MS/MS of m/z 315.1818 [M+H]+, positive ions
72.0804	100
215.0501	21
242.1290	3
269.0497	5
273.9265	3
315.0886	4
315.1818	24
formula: C17H22N4O2
fragments: 242.1290 C14H16N3O+, 72.0804 C4H10N+
smiles: CN(C)C(=O)Cn1ccc2cc(NC(=O)N3CCCC3)ccc21
instrument: Orbitrap ID-X
collision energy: NCE 20%
